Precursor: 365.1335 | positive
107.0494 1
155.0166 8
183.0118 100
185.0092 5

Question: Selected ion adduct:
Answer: [M+H]+
Question: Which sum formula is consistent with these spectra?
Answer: C18H21FN2O3S
Question: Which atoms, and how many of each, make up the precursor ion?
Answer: C18H22FN2O3S+
Question: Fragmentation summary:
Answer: 183.0118 C8H7O3S+, 155.0166 C7H7O2S+
Question: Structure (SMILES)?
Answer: c1ccc(C(CNC(=O)c2cccc(S(C)(=O)=O)c2)N(C)C)cc1F
Question: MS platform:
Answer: Bruker timsTOF Pro 2
Question: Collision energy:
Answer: 40 eV
Question: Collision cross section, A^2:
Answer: 192.7
